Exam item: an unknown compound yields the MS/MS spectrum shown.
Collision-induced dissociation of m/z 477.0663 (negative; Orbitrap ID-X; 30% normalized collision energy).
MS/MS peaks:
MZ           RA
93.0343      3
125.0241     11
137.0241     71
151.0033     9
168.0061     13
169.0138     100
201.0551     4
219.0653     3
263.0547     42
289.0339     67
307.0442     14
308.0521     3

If [M-H]- is correct, the neutral compound is 477.0663 + 1.0073 = 478.0736 Da.
Exam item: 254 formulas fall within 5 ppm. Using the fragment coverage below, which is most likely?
C20H13F3N4O7 -0.1 ppm, 100%
C15H19N4O12P -0.3 ppm, 100%
C18H10N10O7 +0.4 ppm, 100%
C21H18O13 -2.4 ppm, 100%
Rather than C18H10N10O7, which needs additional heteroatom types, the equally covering C21H18O13 is selected (-2.4 ppm, RDBE 13).
Interpreting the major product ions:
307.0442 C14H11O8-, loss of C7H6O5
289.0339 C14H9O7-, loss of C7H8O6
263.0547 C13H11O6-, loss of C8H6O7
169.0138 C7H5O5-, loss of C14H12O8; gallate
168.0061 C7H4O5-, loss of C14H13O8
137.0241 C7H5O3-, loss of C14H12O10
125.0241 C6H5O3-, loss of C15H12O10
The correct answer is 3,5-Di-O-galloylshikimic acid, C21H18O13, SMILES c1(C(=O)OC2C=C(C(=O)O)CC(OC(=O)c3cc(O)c(O)c(O)c3)C2O)cc(O)c(O)c(O)c1.
Assign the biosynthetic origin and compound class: Shikimates and Phenylpropanoids; Phenolic acids (C6-C1)
